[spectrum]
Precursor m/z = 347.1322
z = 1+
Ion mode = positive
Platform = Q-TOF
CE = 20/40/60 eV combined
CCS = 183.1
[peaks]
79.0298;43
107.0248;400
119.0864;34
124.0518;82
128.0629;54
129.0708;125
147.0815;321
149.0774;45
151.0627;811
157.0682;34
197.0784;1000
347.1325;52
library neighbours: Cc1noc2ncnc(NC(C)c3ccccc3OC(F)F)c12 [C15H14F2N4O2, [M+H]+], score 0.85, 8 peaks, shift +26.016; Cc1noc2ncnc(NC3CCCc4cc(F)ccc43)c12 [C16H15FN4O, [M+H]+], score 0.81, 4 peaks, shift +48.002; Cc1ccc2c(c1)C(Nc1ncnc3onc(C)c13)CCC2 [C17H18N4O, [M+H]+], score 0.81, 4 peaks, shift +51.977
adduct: [M+H]+
neutral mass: 346.1241
formula: C17H16F2N4O2
fragments: 197.0784 C11H11F2O+
name: N-[6-(difluoromethoxy)-1,2,3,4-tetrahydronaphthalen-1-yl]-3-methyl-[1,2]oxazolo[5,4-d]pyrimidin-4-amine
smiles: Cc1noc2ncnc(NC3CCCc4cc(OC(F)F)ccc43)c12
